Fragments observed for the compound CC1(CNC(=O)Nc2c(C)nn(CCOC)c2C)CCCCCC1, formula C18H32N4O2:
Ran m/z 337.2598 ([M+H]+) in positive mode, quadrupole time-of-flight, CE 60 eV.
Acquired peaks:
80.051,"16" <C5H6N+>
92.052,"5" <C6H6N+>
94.066,"13" <C6H8N+>
95.062,"33" <C5H7N2+>
107.061,"4" <C6H7N2+>
108.033,"4"
109.077,"8" <C6H9N2+>
119.061,"8" <C7H7N2+>
121.041,"20" <C6H5N2O+>
121.077,"15" <C7H9N2+>
122.048,"14" <C6H6N2O+>
123.056,"20" <C6H7N2O+>
136.051,"5" <C6H6N3O+>
136.088,"7" <C7H10N3+>
137.072,"9" <C7H9N2O+>
138.067,"29" <C6H8N3O+>
147.057,"7" <C8H7N2O+>
149.059,"7"
164.082,"100" <C8H10N3O+>
196.109,"26" <C9H14N3O2+>
Collision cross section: 194.6
